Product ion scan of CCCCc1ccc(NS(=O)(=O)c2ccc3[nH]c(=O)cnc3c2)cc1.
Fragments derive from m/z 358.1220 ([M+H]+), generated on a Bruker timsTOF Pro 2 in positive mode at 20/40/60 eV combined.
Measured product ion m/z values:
[91.043,6];
[92.050,14];
[106.066,65];
[118.053,21];
[128.038,7];
[146.048,100];
[148.113,16];
[149.120,15];
[316.077,4];
[358.123,71]
CCS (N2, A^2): 187.5
